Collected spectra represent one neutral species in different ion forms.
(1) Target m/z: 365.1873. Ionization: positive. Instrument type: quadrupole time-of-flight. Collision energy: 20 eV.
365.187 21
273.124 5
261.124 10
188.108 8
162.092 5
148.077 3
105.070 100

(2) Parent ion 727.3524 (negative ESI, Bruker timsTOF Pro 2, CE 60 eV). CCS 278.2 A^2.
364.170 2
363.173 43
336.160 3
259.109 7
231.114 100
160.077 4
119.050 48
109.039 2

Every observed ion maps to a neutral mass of 364.1800 from 365.1873 as [M+H]+, 364.1798 from 727.3524 as [2M-H]-.
1. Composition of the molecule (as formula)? C22H24N2O3
2. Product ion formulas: from the [M+H]+ precursor, 273.124 C15H17N2O3+, 261.124 C14H17N2O3+, 188.108 C12H14NO+, 162.092 C10H12NO+, 105.070 C8H9+
3. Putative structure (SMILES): Cc1ccc(CN2C(=O)CCC2C(=O)N2CCc3cc(O)ccc3C2)cc1
4. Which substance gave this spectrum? 5-(6-hydroxy-1,2,3,4-tetrahydroisoquinoline-2-carbonyl)-1-[(4-methylphenyl)methyl]pyrrolidin-2-one
